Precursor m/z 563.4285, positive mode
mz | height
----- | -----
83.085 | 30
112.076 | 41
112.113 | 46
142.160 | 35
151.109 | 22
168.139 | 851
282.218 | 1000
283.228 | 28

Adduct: [2M+H]+
Formula: C15H27N3O2
Smiles: C(C)C1(CC)CCN(C(=O)NCC2CNC(=O)C2)CC1
Instrument: Bruker timsTOF Pro 2
Collision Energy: 20/40/60 eV combined
Ccs: 247.4
